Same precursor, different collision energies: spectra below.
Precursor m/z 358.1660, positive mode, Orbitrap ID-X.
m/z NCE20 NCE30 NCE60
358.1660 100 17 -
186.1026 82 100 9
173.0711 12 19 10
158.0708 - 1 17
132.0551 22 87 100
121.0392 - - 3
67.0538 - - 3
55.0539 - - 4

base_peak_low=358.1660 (C21H20N5O+); base_peak_high=132.0551 (C7H6N3+)
{"adduct": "[M+H]+", "formula": "C21H19N5O", "smiles": "N#Cc1ccnc(N2CCC(n3nc(-c4ccccc4)ccc3=O)CC2)c1"}
